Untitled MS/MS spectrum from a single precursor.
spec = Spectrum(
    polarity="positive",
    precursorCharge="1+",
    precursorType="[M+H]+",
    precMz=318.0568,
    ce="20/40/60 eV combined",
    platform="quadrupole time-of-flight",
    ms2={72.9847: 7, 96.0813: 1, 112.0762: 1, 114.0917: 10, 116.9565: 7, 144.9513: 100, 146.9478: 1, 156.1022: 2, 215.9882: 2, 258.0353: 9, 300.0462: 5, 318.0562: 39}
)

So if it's [M+H]+, the molecule itself is 318.0568 - 1.0073 = 317.0495 Da.
Accurate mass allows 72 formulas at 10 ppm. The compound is C13H16ClNO4S (+2.1 ppm, 6 rings plus double bonds).
Reading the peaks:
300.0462 C13H15ClNO3S+, loss of water (H2O)
258.0353 C11H13ClNO2S+, loss of acetic acid (C2H4O2)
144.9513 C5H2ClOS+, loss of C8H15NO3
116.9565 C4H2ClS+, loss of C9H15NO4
114.0917 C6H12NO+, loss of C7H5ClO3S
The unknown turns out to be 3-[1-(5-chlorothiophen-2-yl)-N-[(oxolan-2-yl)methyl]formamido]propanoic acid; its formula is C13H16ClNO4S and its SMILES is O=C(O)CCN(CC1CCCO1)C(=O)c1ccc(Cl)s1.
